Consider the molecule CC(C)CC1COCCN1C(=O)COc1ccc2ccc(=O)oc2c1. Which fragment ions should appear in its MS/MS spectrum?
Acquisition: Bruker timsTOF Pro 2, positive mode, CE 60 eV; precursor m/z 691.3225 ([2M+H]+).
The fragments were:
+++ [above 30% of base peak]: m/z 246.0768; 346.1646
++ [5-30%]: m/z 85.0542; 100.0769; 129.0791; 144.1393; 170.1176; 264.0873
+ [below 5%]: m/z 83.0877; 168.1406; 175.0394
